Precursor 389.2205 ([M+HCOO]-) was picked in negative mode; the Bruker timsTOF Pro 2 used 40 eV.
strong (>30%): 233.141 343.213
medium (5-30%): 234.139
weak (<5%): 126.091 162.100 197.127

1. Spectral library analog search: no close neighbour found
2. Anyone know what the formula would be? C19H28N4O2
3. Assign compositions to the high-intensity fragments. 343.213 C19H27N4O2-, 234.139 C13H18N2O2-, 233.141 C12H17N4O-
4. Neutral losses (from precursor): CH2O2 (formic acid from the adduct) to 343.213
5. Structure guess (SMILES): O=C(NC1CCN(c2ccccn2)C1)C(C)NC(=O)C1CCCCC1
